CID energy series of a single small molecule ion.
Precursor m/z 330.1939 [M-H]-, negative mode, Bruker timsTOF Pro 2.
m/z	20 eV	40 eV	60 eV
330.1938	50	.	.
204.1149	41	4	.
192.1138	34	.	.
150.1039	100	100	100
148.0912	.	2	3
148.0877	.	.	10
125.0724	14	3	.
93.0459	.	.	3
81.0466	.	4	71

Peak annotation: 204.1149 C11H14N3O-, 192.1138 C10H14N3O-, 150.1039 C8H12N3-, 125.0724 C6H9N2O-, 81.0466 C4H5N2-. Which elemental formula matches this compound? C17H25N5O2. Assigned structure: CCCc1noc(CCCC(=O)N2CCCC(c3ccn[nH]3)C2)n1.
